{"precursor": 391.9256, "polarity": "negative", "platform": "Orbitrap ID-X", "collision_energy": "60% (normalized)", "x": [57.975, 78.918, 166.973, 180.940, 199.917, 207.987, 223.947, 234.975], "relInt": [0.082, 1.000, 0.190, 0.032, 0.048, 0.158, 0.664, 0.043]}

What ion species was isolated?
[M-H]-
Neutral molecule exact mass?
392.9338
State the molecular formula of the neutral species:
C15H9BrClN3OS
Top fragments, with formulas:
234.975 C10H4ClN2OS-, 180.940 C6H2BrN2-, 78.918 Br-
Molecular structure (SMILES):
O=C(Nc1nc(-c2ccc(Cl)cc2)cs1)c1cncc(Br)c1
